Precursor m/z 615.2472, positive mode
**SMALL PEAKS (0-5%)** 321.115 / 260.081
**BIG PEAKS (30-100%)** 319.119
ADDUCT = [2M+Na]+
FORMULA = C15H21ClN2O2
SMILES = Cc1cccc(Cl)c1CN1CCCC(O)(CC(N)=O)C1
INSTRUMENT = Bruker timsTOF Pro 2
COLLISION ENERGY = 20/40/60 eV combined
CCS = 233.6
